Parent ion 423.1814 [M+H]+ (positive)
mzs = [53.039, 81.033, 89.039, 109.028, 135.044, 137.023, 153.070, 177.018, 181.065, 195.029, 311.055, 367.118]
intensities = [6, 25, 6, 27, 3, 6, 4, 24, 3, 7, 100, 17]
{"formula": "C25H26O6", "class": "Isoflavans", "groups": "phenol, benzene ring, prenyl", "smiles": "CC(C)=CCc1c(O)c(CC=C(C)C)c2occ(-c3ccc(O)c(O)c3)c(=O)c2c1O", "name": "6,8-Diprenylorobol", "reported_from": "Millettia pachycarpa, Flemingia macrophylla, Erythrina sigmoidea and others", "instrument": "Orbitrap ID-X, MSn scans merged into one pseudo-MS2", "collision_energy": "stepped or merged NCE 20/30/40/60"}
